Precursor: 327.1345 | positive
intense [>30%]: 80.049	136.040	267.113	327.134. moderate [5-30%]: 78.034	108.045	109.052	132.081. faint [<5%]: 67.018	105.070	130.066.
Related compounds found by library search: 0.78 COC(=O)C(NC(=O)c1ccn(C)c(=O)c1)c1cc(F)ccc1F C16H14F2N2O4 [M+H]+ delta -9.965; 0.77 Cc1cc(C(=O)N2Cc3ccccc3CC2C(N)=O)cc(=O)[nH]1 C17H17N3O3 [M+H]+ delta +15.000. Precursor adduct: [M+H]+. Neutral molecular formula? C18H18N2O4. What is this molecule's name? methyl 2-(1-methyl-2-oxo-1,2-dihydropyridine-4-carbonyl)-1,2,3,4-tetrahydroisoquinoline-1-carboxylate. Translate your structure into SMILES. COC(=O)C1c2ccccc2CCN1C(=O)c1ccn(C)c(=O)c1. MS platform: Bruker timsTOF Pro 2. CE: 20/40/60 eV combined. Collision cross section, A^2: 180.7.
